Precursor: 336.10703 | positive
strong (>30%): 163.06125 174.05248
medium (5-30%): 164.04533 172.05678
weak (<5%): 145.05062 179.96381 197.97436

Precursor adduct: [M+H]+
Exact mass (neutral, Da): 335.0994
Possible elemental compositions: C10H18FN7OS2 (-0.2 ppm), C11H18ClN5O5 (+0.3 ppm), C15H12F3N5O (+1.1 ppm), C12H14ClN9O (-3.7 ppm), C13H17F3N3O2P (-3.9 ppm); 35 CHNOPSFCl formulas within 5 ppm
What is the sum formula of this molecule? C15H12F3N5O
Determine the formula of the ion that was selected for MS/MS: C15H13F3N5O+
Annotated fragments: 174.05248 C8H7F3N+, 163.06125 C7H7N4O+
Connectivity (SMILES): n12nccc1nccc2C(=O)NC(C)c1ccc(C(F)(F)F)nc1
Which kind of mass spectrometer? Orbitrap ID-X
Collision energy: NCE 30%
